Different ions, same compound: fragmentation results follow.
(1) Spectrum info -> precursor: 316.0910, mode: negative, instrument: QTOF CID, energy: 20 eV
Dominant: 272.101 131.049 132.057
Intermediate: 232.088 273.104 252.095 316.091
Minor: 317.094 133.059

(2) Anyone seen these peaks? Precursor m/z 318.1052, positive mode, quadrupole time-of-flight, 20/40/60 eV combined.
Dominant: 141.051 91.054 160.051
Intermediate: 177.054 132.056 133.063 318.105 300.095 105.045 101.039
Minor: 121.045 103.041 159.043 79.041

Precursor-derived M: 317.0983 from 316.0910 as [M-H]-, 317.0979 from 318.1052 as [M+H]+.
{"formula": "C16H13F2N3O2", "fragments": "from the [M-H]- precursor, 272.101 C15H12F2N3-; 252.095 C15H11FN3-; 232.088 C15H10N3-; 132.057 C7H6N3-", "name": "5-({[4-(difluoromethyl)phenyl]methyl}amino)-1H-indazole-3-carboxylic acid", "smiles": "O=C(O)c1n[nH]c2ccc(NCc3ccc(C(F)F)cc3)cc12"}
